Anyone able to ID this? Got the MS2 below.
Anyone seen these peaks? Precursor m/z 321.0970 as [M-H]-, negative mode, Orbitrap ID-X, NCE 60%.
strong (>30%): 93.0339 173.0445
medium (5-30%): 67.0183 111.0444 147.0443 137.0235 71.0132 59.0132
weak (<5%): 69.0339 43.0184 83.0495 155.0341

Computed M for [M-H]-: 321.0970 + 1.0073 = 322.1043
32 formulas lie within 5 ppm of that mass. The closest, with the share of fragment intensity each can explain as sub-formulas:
C10H19N4O6P +0.2 ppm, 100%
C9H15FN6O6 +1.8 ppm, 100%
C16H18O7 -3.0 ppm, 100%
C14H17F3O5 +4.6 ppm, 100%
Parsimony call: C16H18O7 (-3.0 ppm, RDBE 8) beats C14H17F3O5, which covers the fragments equally but needs more heteroatom kinds.
Main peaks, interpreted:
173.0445 C7H9O5-, loss of C9H8O2
147.0443 C9H7O2-, loss of C7H10O5
111.0444 C6H7O2-, loss of C10H10O5
93.0339 C6H5O-, loss of C10H12O6
67.0183 C4H3O-, loss of C12H14O6
The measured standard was 4-O-Cinnamoylquinic acid (C16H18O7), SMILES O=C(C=Cc1ccccc1)OC1C(O)CC(O)(C(=O)O)CC1O.
npclassifier: Shikimates and Phenylpropanoids; Phenylpropanoids (C6-C3)
Which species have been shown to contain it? Viscum coloratum, Viscum articulatum
